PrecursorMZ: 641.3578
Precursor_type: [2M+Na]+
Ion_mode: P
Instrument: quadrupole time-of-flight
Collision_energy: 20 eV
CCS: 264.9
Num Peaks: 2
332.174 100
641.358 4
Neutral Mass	309.1841
Formula	C19H23N3O
